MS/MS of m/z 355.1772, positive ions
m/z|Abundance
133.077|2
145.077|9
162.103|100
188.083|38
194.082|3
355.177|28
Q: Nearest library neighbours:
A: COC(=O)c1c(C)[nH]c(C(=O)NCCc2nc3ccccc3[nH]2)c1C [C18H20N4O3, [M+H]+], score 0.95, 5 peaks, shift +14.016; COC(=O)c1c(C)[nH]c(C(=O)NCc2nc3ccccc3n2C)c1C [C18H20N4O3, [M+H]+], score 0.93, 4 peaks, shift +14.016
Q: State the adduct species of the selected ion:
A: [M+H]+
Q: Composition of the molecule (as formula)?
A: C19H22N4O3
Q: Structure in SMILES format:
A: Cc1c(C(=O)NCCc2nc3ccccc3[nH]2)[nH]c(C)c1C(=O)OCC
Q: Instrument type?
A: Bruker timsTOF Pro 2
Q: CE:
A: 20 eV
Q: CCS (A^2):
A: 194.2
